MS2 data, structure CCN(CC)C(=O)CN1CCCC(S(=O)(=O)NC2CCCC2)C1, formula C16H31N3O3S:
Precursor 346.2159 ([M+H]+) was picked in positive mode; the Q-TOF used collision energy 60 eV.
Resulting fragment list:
over 30%: [96.081 [C6H10N+],98.097 [C6H12N+]]
5 to 30%: [70.066 [C4H8N+],84.081 [C5H10N+],177.070]
up to 5%: [80.050 [C5H6N+],81.058 [C5H7N+],82.066 [C5H8N+],94.066 [C6H8N+]]
